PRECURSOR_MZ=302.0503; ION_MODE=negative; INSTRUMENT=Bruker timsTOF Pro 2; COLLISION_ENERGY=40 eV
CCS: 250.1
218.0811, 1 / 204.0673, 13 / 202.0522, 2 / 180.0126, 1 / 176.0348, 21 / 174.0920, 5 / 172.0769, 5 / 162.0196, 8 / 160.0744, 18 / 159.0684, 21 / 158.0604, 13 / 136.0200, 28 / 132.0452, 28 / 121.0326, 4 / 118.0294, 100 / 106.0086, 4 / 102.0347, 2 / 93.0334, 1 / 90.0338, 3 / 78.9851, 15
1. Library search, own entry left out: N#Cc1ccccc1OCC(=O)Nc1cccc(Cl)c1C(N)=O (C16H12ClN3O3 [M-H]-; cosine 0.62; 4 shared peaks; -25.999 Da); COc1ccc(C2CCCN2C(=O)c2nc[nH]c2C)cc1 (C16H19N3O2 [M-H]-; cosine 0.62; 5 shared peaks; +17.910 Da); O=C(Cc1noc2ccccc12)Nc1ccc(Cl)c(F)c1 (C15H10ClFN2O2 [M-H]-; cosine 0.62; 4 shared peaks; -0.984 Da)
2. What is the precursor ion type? [M-H]-
3. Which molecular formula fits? C12H14FNO5S
4. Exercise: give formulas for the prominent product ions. 136.0200 C7H3FNO-, 118.0294 C7H4NO-, 78.9851 CH3O2S-
5. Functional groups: carboxylic acid, amide, sulfone, benzene ring, aryl fluoride
6. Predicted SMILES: CC(C)(C(=O)Nc1cc(C(=O)O)ccc1F)S(C)(=O)=O
